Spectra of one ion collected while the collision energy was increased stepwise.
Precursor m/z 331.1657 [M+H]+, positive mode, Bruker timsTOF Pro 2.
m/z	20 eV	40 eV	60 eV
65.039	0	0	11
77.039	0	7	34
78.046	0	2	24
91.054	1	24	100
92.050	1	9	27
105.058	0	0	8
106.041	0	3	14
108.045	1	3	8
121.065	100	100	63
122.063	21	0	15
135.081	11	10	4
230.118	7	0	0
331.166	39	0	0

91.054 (C7H7+) becomes the base peak at high energy, while 121.065 (C8H9O+) holds that role at low energy.
Question: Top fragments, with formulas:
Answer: 135.081 C9H11O+; 122.063 C7H8NO+; 121.065 C8H9O+; 106.041 C7H6O+; 92.050 C6H6N+; 91.054 C7H7+; 78.046 C6H6+; 77.039 C6H5+
Question: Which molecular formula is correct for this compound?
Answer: C18H22N2O4
Question: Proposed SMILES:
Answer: COc1cccc(COC(C)C(=O)NCc2cccnc2OC)c1
